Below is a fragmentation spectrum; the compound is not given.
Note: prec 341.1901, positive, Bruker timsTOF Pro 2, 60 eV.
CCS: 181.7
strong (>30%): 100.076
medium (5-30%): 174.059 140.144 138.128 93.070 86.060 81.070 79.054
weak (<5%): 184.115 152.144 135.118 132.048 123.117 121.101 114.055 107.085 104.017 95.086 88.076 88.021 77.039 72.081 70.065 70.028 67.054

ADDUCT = [M+H]+
PRECURSOR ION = C17H29N2O3S+
DIAGNOSTIC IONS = 100.076 = methylene-morpholinium
FORMULA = C17H28N2O3S
GROUPS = amide; thioether; piperidine; morpholine
NAME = 1-(decahydroquinolin-1-yl)-2-{[2-(morpholin-4-yl)-2-oxoethyl]sulfanyl}ethan-1-one
SMILES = O=C(CSCC(=O)N1CCCC2CCCCC21)N1CCOCC1
